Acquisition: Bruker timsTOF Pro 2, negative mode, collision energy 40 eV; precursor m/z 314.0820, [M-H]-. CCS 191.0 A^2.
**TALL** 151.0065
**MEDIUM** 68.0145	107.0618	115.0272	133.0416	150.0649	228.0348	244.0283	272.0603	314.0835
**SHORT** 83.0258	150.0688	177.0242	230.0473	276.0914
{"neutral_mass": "315.0887", "precursor_ion": "C15H13ClN5O-", "fragments": "272.0603 C14H11ClN3O-, 244.0283 C12H7ClN3O-, 177.0242 C9H6ClN2-, 151.0065 C7H4ClN2-, 133.0416 C7H5N2O-, 107.0618 C6H7N2-", "formula": "C15H14ClN5O", "rdbe": "11", "groups": "phenol; aniline nitrogen; nitrile; benzene ring; pyrrolidine; pyrimidine; aryl chloride", "smiles": "N#Cc1ccc(Cl)cc1N1CCC(c2cc(O)nc(N)n2)C1"}
